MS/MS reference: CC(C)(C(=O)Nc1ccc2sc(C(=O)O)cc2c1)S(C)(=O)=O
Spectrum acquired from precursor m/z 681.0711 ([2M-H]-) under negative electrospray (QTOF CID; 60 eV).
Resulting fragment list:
strong (>30%): 296.042
medium (5-30%): 121.032 174.001 216.049
weak (<5%): 78.986 173.044 201.026 226.000 260.038 340.032
Collision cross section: 251.5
